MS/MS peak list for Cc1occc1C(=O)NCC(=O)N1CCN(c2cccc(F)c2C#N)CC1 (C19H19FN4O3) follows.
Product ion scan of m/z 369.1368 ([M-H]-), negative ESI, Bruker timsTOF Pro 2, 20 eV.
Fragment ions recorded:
strong (>30%): 164.0354 [C8H6NO3-] 204.0949 [C11H11FN3-]
medium (5-30%): 135.0366 [C7H4FN2-] 204.0571 207.0774 [C10H11N2O3-] 286.1003 [C15H13FN3O2-] 349.1309 [C19H17N4O3-] 369.1379 [C19H18FN4O3-]
CCS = 183.9
